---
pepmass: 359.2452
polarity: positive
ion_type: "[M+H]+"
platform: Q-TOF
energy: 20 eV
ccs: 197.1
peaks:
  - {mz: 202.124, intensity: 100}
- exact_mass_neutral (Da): 358.2369
- Candidate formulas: C19H35ClN2O2 (-2.2 ppm), C20H30N4O2 (+2.9 ppm), C15H31ClN8 (+5.3 ppm), C17H31F5N2 (-7.9 ppm); 22 CHNOPSFCl formulas within 10 ppm
- Candidate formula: C20H30N4O2
- Loss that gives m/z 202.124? C7H15N3O
- What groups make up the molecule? amide; aniline nitrogen; urea; benzene ring; piperidine
- Any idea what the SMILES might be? CNC(=O)NC1CCN(C(=O)c2ccc(N3CCCCCC3)cc2)CC1
- Identify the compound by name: 1-{1-[4-(azepan-1-yl)benzoyl]piperidin-4-yl}-3-methylurea
